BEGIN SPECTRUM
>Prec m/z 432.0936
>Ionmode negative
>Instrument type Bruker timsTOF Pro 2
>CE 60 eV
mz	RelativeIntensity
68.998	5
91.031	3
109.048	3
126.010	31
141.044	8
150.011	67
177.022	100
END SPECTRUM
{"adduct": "[M+HCOO]-", "precursor_ion": "C18H18ClF3N3O4-", "fragments": "177.022 C9H6ClN2-", "formula": "C17H17ClF3N3O2", "smiles": "O=C(c1cnn(-c2cccc(Cl)c2)c1)N1CCCC(O)(C(F)(F)F)CC1", "name": "1-[1-(3-chlorophenyl)-1H-pyrazole-4-carbonyl]-4-(trifluoromethyl)azepan-4-ol"}
